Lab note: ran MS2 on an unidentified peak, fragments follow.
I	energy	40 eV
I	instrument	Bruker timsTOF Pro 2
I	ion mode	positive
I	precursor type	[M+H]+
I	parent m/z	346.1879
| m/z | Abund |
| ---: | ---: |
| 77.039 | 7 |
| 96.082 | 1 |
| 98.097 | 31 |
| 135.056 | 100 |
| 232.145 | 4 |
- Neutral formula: C17H23N5O3
- Key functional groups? amide, methoxy, pyrazole
- Can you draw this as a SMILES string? COCc1nc(C2CCCCCN2C(=O)c2cc(C3CC3)[nH]n2)no1
- Which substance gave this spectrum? 1-(5-cyclopropyl-1H-pyrazole-3-carbonyl)-2-[5-(methoxymethyl)-1,2,4-oxadiazol-3-yl]azepane
